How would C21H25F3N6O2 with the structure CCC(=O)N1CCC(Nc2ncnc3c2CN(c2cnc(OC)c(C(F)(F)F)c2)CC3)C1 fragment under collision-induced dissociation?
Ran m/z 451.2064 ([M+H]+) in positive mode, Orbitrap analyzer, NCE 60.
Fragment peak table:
68.0495	18
70.0651	43
122.0714	20
124.0871	49
147.0919	25
174.1030	100
191.1295	42
247.1560	16
